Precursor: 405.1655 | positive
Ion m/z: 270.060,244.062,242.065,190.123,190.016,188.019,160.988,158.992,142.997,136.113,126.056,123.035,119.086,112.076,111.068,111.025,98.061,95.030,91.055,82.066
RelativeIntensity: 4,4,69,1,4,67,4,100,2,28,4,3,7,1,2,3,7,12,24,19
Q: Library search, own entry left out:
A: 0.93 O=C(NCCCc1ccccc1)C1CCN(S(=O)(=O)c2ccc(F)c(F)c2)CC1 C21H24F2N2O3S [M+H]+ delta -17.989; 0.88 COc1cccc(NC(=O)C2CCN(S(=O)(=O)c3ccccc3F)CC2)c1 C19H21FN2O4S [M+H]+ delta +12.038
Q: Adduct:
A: [M+H]+
Q: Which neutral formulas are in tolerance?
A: C17H24F3N4O2P (-1.7 ppm), C21H25FN2O3S (+3.0 ppm), C15H25ClF4N4O2 (-4.9 ppm), C10H23ClF2N10O3 (-7.2 ppm); 144 CHNOPSFCl formulas within 10 ppm
Q: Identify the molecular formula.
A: C21H25FN2O3S
Q: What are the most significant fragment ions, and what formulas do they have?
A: 242.065 C11H13FNO2S+, 188.019 C7H7FNO2S+, 158.992 C6H4FO2S+, 95.030 C6H4F+, 82.066 C5H8N+
Q: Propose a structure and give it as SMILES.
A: O=C(NCCCc1ccccc1)C1CCN(S(=O)(=O)c2ccccc2F)CC1
Q: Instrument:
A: Bruker timsTOF Pro 2
Q: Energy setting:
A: 40 eV
Q: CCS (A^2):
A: 191.8
